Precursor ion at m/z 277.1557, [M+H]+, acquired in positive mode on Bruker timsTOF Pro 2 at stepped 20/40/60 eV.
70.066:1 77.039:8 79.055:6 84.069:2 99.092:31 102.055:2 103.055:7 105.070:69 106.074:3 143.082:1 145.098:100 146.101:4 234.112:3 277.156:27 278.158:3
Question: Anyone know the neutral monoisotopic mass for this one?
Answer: 276.1474
Question: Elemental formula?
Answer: C15H20N2O3
Question: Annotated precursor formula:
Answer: C15H21N2O3+
Question: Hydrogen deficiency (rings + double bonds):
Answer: 7
Question: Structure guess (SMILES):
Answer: Cc1ccccc1CC(=O)N1CCN(CC(=O)O)CC1
